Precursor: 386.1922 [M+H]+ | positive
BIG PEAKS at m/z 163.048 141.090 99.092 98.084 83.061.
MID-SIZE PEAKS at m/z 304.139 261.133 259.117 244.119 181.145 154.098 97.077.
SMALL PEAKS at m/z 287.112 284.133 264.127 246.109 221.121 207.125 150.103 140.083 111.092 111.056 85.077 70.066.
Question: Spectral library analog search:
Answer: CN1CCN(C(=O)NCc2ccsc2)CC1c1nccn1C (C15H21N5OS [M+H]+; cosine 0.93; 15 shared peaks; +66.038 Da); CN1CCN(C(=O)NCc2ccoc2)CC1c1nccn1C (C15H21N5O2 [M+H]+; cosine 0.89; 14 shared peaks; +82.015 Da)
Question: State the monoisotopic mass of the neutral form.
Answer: 385.1838
Question: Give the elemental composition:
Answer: C16H22F3N7O
Question: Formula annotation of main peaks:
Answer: 163.048 C6H6F3N2+; 99.092 C5H11N2+; 83.061 C4H7N2+
Question: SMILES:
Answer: CN1CCN(C(=O)NCc2cn(C)nc2C(F)(F)F)CC1c1nccn1C
Question: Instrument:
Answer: Bruker timsTOF Pro 2
Question: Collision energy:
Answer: 40 eV
Question: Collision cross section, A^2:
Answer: 181.5
